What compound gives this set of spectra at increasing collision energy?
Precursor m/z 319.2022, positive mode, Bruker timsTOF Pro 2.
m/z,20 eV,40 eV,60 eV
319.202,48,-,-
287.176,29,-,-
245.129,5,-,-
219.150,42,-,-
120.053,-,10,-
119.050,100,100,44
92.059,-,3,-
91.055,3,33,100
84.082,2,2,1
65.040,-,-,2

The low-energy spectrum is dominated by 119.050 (C8H7O+), the high-energy spectrum by 91.055 (C7H7+).
What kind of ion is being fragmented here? [M+H]+
Fragment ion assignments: 287.176 C17H23N2O2+; 219.150 C13H19N2O+; 119.050 C8H7O+; 91.055 C7H7+
Neutral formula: C18H26N2O3
Structure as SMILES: COC(C)CC(=O)N1CCC(NC(=O)c2ccccc2C)CC1
